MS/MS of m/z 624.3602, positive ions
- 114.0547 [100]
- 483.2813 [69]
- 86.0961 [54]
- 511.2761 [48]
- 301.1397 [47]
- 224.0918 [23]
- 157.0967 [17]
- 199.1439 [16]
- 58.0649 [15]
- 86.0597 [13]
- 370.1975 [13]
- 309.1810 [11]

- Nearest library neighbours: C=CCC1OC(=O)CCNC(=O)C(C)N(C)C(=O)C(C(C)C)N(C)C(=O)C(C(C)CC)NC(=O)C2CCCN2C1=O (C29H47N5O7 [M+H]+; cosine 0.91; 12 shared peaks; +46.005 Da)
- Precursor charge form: [M+H]+
- Give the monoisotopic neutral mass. 623.3530
- Formulas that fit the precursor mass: C30H49N5O9 (-0.2 ppm), C25H52F3N5O7S (-1.7 ppm), C31H50F5N3O2S (-2.4 ppm), C31H53ClF3N3O2S (+4.8 ppm); 168 CHNOPSFCl formulas within 5 ppm
- Which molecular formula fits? C30H49N5O9
- Formula, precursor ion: C30H50N5O9+
- Assigned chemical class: Peptidomimetics / Depsipeptides
- Name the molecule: Destruxin D
- Putative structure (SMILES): CCC(C)C1NC(=O)C2CCCN2C(=O)C(CC(C)C(=O)O)OC(=O)CCNC(=O)C(C)N(C)C(=O)C(C(C)C)N(C)C1=O
- Genus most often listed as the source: Metarhizium
- MS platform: Orbitrap ID-X
- Which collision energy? NCE 30
